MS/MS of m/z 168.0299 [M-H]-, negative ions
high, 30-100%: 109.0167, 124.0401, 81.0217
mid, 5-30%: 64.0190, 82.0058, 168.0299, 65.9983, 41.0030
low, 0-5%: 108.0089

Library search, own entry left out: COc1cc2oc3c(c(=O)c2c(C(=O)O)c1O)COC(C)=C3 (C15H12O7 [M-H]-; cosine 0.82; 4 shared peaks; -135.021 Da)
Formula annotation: C7H7NO4
Major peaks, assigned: 124.0401 C6H6NO2-, 109.0167 C5H3NO2-, 81.0217 C4H3NO-, 64.0190 C4H2N-
Enter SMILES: COc1cc[nH]c(=O)c1C(=O)O
Which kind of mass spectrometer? Orbitrap ID-X, MSn scans merged into one pseudo-MS2
CE: merged NCE 15/20/40/60
